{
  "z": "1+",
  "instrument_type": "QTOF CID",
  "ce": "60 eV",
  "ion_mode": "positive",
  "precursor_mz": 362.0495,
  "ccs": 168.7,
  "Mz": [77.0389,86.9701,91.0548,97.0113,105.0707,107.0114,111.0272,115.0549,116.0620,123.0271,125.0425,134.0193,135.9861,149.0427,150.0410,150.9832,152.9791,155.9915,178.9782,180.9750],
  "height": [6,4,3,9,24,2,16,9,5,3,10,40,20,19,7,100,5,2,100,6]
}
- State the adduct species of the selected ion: [M+H]+
- Write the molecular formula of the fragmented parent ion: C15H15F3NO2S2+
- Fragment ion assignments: 178.9782 C6H2F3OS+; 150.9832 C5H2F3S+; 125.0425 C7H9S+
- Write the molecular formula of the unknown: C15H14F3NO2S2
- Double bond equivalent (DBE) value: 8
- Identify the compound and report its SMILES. CC1(CNC(=O)c2ccsc2C(F)(F)F)OCCc2sccc21
- Name: N-({4-methyl-4H,6H,7H-thieno[3,2-c]pyran-4-yl}methyl)-2-(trifluoromethyl)thiophene-3-carboxamide
